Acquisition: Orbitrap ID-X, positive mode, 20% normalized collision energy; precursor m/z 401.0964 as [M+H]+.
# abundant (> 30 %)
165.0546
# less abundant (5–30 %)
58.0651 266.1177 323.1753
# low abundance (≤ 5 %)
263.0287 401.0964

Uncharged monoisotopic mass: 400.0893. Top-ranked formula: C20H17FN2O4S. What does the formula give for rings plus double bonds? 13. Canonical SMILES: c1cc(OC)cc(C(=O)CSc2nccn(-c3cccc(F)c3)c2=O)c1OC.
